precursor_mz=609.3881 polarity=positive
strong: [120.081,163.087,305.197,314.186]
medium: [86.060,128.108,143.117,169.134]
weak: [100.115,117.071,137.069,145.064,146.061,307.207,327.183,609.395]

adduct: [2M+H]+
formula: C16H24N4O2
fragments: 305.197 C16H25N4O2+; 163.087 C9H11N2O+; 120.081 C8H10N+
rdbe: 7
smiles: N(C(=O)NC1CCCCC1)C(C)c1ccc(NC(N)=O)cc1
name: 1-{1-[4-(carbamoylamino)phenyl]ethyl}-3-cyclohexylurea
instrument: Bruker timsTOF Pro 2
collision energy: stepped 20/40/60 eV
ccs: 247.4
